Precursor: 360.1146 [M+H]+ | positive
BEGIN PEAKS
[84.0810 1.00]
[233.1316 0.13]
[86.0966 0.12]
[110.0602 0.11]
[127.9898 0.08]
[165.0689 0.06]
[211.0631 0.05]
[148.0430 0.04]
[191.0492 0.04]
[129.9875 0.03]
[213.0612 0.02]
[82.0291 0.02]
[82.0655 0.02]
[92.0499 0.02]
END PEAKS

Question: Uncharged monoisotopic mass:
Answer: 359.1070
Question: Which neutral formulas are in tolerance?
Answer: C15H22ClN3O3S (+0.8 ppm), C15H16F3N3O4 (-5.5 ppm), C15H25Cl2F2NS (+5.7 ppm); 95 CHNOPSFCl formulas within 10 ppm
Question: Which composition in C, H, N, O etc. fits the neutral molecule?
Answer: C15H22ClN3O3S
Question: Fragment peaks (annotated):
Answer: 233.1316 C10H21N2O2S+; 211.0631 C10H12ClN2O+; 165.0689 C5H13N2O2S+; 148.0430 C5H10NO2S+; 127.9898 C5H3ClNO+; 110.0602 C6H8NO+; 86.0966 C5H12N+; 84.0810 C5H10N+
Question: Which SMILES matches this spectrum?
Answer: O=C(c1cc(Cl)c[nH]1)N1CCCC(S(=O)(=O)NC2CCCC2)C1
Question: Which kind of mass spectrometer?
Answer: Bruker timsTOF Pro 2
Question: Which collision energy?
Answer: 40 eV
Question: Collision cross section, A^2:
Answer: 183.4
